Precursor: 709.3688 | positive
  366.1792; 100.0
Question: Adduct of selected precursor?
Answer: [2M+Na]+
Question: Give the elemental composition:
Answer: C19H25N3O3
Question: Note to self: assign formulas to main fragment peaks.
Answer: 366.1792 C19H25N3NaO3+
Question: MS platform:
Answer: Bruker timsTOF Pro 2
Question: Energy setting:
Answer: 40 eV
Question: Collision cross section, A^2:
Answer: 262.9
